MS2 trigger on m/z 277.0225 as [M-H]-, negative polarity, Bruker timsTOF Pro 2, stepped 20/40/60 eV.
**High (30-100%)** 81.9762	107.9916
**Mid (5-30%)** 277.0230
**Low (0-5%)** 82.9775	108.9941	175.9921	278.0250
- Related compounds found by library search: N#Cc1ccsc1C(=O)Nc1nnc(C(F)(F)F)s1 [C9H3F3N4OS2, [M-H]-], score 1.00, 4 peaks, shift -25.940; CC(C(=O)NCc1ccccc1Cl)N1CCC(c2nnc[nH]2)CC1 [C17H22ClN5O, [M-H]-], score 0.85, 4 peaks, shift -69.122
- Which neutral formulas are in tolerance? C11H10N4OS2 (+0.6 ppm), C8H11N2O7P (-2.2 ppm), C9H11ClN2O6 (-2.8 ppm), C6H10F4N4S2 (+5.3 ppm), C9H7N6O3P (-7.0 ppm); 55 CHNOPSFCl formulas within 10 ppm
- Suggest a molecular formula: C11H10N4OS2
- Label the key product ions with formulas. 107.9916 C5H2NS-, 81.9762 C3NS-
- Please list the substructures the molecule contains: amide; nitrile; thiophene
- Top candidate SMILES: CCCc1nnc(NC(=O)c2sccc2C#N)s1
